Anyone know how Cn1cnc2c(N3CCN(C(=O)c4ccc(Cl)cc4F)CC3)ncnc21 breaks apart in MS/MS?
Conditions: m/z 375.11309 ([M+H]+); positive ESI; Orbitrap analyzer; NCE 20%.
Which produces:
strong (>30%): 375.11279 [C17H17ClFN6O+]
medium (5-30%): 156.98505 [C7H3ClFO+] 176.09317 [C8H10N5+] 200.02739 [C9H8ClFNO+]
weak (<5%): 217.11971 [C10H13N6+]
